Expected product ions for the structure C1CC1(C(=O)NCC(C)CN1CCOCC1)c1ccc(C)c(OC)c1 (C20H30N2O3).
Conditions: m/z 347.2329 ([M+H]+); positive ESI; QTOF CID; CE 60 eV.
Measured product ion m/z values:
# mz;INTENSITY;ion
161.0969;999;C11H13O+
146.0734;922;C10H10O+
105.0703;865;C8H9+
131.0498;314;C9H7O+
91.0546;304;C7H7+
131.0863;236;C10H11+
121.0657;193;C8H9O+
129.0703;191;C10H9+
103.0546;150;C8H7+
145.0651;136;C10H9O+
128.0626;132;C10H8+
CCS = 188.1
